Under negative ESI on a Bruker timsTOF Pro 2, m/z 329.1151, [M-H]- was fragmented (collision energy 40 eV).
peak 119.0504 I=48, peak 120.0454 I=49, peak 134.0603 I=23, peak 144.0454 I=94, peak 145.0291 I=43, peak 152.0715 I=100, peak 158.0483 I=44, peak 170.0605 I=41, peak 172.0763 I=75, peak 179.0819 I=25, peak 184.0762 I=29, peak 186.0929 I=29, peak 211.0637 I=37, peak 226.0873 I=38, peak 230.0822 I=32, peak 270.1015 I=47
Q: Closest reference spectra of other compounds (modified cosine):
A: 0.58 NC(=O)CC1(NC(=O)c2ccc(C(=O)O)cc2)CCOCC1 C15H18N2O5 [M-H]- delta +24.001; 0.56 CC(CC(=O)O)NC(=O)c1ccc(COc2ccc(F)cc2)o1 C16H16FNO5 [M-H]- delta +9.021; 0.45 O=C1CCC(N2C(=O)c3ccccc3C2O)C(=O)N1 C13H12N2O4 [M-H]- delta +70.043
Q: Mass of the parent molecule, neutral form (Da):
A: 330.1216
Q: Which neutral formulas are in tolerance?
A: C11H24Cl2N4O3 (-0.5 ppm), C17H18N2O5 (+2.4 ppm), C15H23FN2OS2 (-3.7 ppm); 62 CHNOPSFCl formulas within 10 ppm
Q: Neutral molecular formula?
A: C17H18N2O5
Q: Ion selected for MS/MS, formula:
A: C17H17N2O5-
Q: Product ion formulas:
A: 270.1015 C15H14N2O3-; 172.0763 C11H10NO-; 170.0605 C11H8NO-; 158.0483 C9H6N2O-; 152.0715 C8H10NO2-; 144.0454 C9H6NO-; 120.0454 C7H6NO-; 119.0504 C8H7O-
Q: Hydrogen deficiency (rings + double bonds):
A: 10
